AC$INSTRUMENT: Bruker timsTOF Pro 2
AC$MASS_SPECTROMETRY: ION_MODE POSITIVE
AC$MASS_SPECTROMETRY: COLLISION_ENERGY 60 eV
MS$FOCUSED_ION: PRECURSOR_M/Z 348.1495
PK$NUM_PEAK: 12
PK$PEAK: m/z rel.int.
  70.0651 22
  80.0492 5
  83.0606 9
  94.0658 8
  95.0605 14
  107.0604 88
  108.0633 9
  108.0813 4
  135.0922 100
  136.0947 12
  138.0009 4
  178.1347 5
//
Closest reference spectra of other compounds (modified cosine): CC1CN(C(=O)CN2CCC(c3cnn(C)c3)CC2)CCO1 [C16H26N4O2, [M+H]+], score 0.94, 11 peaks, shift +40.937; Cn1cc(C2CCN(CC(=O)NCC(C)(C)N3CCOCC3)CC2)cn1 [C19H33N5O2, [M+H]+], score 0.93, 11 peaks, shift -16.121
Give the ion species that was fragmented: [M+H]+
Neutral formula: C16H21N5O2S
Structure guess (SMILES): C1CN(CC(=O)Nc2sccc2C(N)=O)CCC1c1cnn(C)c1
